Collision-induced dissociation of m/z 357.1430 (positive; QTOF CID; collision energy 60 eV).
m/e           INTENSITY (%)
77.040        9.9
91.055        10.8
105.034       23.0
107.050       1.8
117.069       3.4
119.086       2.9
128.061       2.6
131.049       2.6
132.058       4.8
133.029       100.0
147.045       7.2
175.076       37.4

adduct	[M+H]+
diagnostic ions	105.034 = benzoyl
formula	C17H19F3N2O3
smiles	CC1(C)COc2c(C(=O)N3CCN(CC(F)(F)F)C(=O)C3)cccc21
